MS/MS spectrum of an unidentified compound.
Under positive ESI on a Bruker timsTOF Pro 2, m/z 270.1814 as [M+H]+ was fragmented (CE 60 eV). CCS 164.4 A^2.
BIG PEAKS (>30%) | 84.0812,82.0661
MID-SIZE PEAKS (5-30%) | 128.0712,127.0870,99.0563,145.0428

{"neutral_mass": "269.1739", "precursor_ion": "C13H24N3O3+", "fragments": "128.0712 C6H10NO2+; 127.0870 C6H11N2O+; 99.0563 C4H7N2O+; 84.0812 C5H10N+; 82.0661 C5H8N+", "diagnostic_ions": "84.0812 = tetrahydropyridinium (piperidine type)", "formula": "C13H23N3O3", "rdbe": "4", "groups": "urea; carbamate; piperidine", "smiles": "CC(C)OC(=O)N1CCC(NC(=O)NC2CC2)CC1"}
